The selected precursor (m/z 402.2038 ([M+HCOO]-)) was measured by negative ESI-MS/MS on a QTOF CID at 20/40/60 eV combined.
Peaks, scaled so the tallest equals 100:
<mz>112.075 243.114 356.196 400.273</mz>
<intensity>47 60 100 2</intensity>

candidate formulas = C20H27N3O3 (+1.0 ppm), C15H28ClN7O (+3.4 ppm), C13H24FN9O2 (+5.3 ppm), C16H31N5S2 (+9.8 ppm); 40 CHNOPSFCl formulas within 10 ppm
formula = C20H27N3O3
fragments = 356.196 C20H26N3O3-, 243.114 C14H15N2O2-, 112.075 C6H10NO-
smiles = O=C1CC(c2ccccc2)N(C(=O)CCNC(=O)C2CCCC2)CCN1
